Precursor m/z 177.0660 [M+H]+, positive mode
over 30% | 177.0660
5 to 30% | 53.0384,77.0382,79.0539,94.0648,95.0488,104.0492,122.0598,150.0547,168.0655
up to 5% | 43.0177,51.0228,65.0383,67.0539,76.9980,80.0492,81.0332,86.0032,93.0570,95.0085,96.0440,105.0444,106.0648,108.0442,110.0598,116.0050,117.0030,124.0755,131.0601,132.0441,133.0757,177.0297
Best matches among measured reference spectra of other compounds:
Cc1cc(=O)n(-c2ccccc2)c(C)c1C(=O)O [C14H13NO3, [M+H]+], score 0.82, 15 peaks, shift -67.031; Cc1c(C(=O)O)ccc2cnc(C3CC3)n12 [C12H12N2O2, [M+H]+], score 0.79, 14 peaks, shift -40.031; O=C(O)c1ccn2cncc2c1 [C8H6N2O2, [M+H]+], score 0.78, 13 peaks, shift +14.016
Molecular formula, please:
C9H8N2O2
Deduced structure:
C(=O)(O)c1ccc2cncn2c1C
Instrument:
Orbitrap ID-X
Energy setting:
stepped or merged NCE 20/45/60
